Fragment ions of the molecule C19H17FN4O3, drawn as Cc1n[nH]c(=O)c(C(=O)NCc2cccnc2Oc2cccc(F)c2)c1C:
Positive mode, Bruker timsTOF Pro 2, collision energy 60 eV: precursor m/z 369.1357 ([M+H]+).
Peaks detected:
strong [>30%] at m/z 78.034 / 127.055 / 146.050 / 147.061 / 154.066 / 174.072 / 201.059 / 202.066.
CCS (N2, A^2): 187.5
